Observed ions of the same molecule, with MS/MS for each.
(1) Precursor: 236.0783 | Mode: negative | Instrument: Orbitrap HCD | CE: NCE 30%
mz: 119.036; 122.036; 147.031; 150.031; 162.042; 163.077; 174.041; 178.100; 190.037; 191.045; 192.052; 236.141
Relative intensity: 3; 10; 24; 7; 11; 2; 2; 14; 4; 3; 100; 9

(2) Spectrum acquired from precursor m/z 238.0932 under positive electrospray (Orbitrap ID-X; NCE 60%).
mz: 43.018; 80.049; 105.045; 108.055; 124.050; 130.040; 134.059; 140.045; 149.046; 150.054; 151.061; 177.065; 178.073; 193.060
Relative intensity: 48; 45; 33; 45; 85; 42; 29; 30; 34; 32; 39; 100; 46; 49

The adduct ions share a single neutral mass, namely 237.0856 from 236.0783 as [M-H]-, 237.0859 from 238.0932 as [M+H]+.
formula	C9H11N5O3
fragments	from the [M+H]+ precursor, 178.073 C7H8N5O+, 151.061 C6H7N4O+, 150.054 C6H6N4O+, 149.046 C6H5N4O+, 43.018 C2H3O+
name	(1R,2S)-1-(4-hydroxy-2-imino-1H-pteridin-6-yl)propane-1,2-diol
smiles	C(C)(O)C(O)c1cnc2[nH]c(N)nc(=O)c2n1
